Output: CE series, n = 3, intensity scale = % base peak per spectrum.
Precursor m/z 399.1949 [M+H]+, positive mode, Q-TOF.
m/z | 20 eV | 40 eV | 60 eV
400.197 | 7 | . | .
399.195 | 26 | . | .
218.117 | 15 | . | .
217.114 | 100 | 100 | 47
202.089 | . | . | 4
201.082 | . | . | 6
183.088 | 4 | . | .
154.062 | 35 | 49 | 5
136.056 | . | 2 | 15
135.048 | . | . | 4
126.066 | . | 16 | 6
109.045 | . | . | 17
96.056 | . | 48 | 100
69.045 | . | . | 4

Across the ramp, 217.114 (C13H14FN2+) is the base peak at the low end and 96.056 (C4H6N3+) at the high end.
Fragments: 217.114 C13H14FN2+, 154.062 C6H8N3O2+, 126.066 C5H8N3O+, 109.045 C7H6F+, 96.056 C4H6N3+
Formula: C20H23FN6O2
Smiles: Cn1cnnc1COCC(=O)N1CC(C)(C)C1c1nccn1-c1cccc(F)c1
